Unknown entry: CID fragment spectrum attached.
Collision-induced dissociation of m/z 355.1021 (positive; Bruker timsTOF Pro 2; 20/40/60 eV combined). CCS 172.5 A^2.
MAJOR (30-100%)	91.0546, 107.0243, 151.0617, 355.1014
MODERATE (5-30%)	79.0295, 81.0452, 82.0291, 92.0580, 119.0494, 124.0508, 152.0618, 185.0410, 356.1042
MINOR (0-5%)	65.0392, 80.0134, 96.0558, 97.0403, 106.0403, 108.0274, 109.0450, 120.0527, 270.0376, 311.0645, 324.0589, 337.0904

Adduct [M+H]+ -> M = 355.1021 - 1.0073 = 354.0948 Da
Mass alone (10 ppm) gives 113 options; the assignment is C15H13F3N4O3, error +2.4 ppm, RDBE 10.
Annotated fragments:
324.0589 C14H9F3N3O3+, loss of CH5N
185.0410 C9H7F2O2+, loss of C6H7FN4O
151.0617 C6H7N4O+, loss of C9H7F3O2
119.0494 C8H7O+, loss of C7H7F3N4O2
91.0546 C7H7+, loss of C8H7F3N4O3; benzyl/tropylium
Give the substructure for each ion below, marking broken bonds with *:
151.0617 *Nc1ncnc2onc(C)c12
119.0494 *c1ccccc1C(*)CO
Correct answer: c1(C(CO)Nc2ncnc3onc(C)c23)ccccc1OC(F)(F)F with formula C15H13F3N4O3
